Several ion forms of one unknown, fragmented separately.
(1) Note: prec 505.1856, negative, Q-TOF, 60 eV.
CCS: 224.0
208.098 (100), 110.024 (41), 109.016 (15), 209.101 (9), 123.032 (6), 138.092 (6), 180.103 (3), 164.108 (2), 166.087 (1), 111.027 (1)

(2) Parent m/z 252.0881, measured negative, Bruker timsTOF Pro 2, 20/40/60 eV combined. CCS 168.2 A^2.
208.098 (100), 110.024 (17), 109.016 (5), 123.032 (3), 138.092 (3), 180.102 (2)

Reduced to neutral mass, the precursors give 253.0964 from 505.1856 as [2M-H]-, 253.0954 from 252.0881 as [M-H]-.
{"formula": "C12H15NO5", "fragments": "from the [2M-H]- precursor, 208.098 C11H14NO3-; 138.092 C8H12NO-; 110.024 C5H4NO2-", "smiles": "O=C(O)c1ccc(C(=O)NCC2CCCOC2)o1", "name": "5-{[(oxan-3-yl)methyl]carbamoyl}furan-2-carboxylic acid"}
